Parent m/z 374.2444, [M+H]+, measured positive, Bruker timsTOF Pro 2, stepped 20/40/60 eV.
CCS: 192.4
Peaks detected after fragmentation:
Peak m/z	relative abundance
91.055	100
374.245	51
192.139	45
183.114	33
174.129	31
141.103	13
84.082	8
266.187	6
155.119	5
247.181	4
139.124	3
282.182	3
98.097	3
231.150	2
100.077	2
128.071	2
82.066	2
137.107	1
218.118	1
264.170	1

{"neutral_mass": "373.2365", "precursor_ion": "C21H32N3O3+", "formula": "C21H31N3O3", "rdbe": "8", "groups": "amide, urea, benzene ring, piperidine", "smiles": "CC(=O)N1CCC(CNC(=O)N2CCC(OCc3ccccc3)CC2)CC1"}
